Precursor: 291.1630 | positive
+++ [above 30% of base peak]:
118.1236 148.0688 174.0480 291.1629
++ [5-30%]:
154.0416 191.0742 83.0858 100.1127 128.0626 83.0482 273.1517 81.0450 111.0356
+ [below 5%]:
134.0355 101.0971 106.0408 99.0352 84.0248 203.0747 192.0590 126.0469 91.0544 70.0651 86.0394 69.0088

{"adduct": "[M+H]+", "candidate_formulas": "C12H20F2N4O2 (+1.0 ppm), C14H26O4S (+1.9 ppm), C9H21F3N4O3 (-2.9 ppm), C15H19FN4O (+4.9 ppm), C12H23FN4OS (-6.7 ppm); 16 CHNOPSFCl formulas within 10 ppm", "formula": "C12H20F2N4O2", "fragments": "174.0480 C6H6F2N3O+, 148.0688 C5H8F2N3+, 118.1236 C6H16NO+", "rdbe": "4", "groups": "alcohol; urea; pyrazole", "smiles": "CC(C)(C)C(CO)NC(=O)Nc1ccn(CC(F)F)n1", "instrument": "Bruker timsTOF Pro 2", "collision_energy": "stepped 20/40/60 eV", "ccs": "167.6"}
